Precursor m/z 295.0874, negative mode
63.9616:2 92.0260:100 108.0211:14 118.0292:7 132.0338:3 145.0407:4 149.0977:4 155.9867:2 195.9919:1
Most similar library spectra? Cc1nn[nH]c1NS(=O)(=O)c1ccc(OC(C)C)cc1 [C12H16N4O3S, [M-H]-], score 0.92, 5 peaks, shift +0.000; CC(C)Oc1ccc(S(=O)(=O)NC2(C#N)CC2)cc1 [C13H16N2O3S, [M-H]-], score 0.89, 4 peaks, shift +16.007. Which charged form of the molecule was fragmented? [M-H]-. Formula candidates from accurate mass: C12H16N4O3S (+1.2 ppm), C13H9FN8 (+4.2 ppm), C11H20O7S (+5.7 ppm); 41 CHNOPSFCl formulas within 10 ppm. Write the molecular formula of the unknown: C12H16N4O3S. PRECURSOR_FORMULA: C12H15N4O3S-. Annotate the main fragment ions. 149.0977 C10H13O-. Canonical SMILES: CC(C)COc1ccc(S(=O)(=O)Nc2c[nH]nn2)cc1. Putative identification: 4-(2-methylpropoxy)-N-(1H-1,2,3-triazol-4-yl)benzene-1-sulfonamide. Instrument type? Bruker timsTOF Pro 2. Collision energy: 60 eV. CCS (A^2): 184.9.
